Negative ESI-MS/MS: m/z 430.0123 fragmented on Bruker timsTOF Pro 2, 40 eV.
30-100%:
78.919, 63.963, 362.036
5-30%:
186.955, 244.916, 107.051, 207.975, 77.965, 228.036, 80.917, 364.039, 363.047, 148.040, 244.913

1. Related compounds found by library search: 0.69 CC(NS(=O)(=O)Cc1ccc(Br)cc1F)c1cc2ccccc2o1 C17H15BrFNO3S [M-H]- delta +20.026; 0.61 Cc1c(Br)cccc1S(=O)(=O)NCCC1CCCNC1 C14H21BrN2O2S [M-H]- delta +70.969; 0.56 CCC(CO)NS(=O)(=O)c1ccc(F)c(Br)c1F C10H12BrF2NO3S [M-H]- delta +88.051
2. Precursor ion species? [M-H]-
3. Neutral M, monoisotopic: 431.0202
4. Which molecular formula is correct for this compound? C17H19BrFNO4S
5. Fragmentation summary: 186.955 C7H5BrF-; 107.051 C7H7O-; 78.919 Br-; 77.965 NO2S-; 63.963 O2S-
6. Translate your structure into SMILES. COc1ccc(OC)c(C(C)NS(=O)(=O)Cc2ccc(Br)cc2F)c1
